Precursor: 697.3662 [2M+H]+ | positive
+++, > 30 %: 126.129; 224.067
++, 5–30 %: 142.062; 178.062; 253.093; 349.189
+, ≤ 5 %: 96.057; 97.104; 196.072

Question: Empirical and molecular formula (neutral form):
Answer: C17H24N4O4
Question: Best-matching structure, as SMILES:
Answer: CC1CCC(N2CC(C(=O)Nc3ccn(CC(=O)O)n3)CC2=O)CC1
Question: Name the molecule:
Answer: 2-{3-[1-(4-methylcyclohexyl)-5-oxopyrrolidine-3-amido]-1H-pyrazol-1-yl}acetic acid
Question: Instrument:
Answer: Bruker timsTOF Pro 2
Question: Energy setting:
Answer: 60 eV
Question: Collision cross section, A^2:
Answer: 264.1
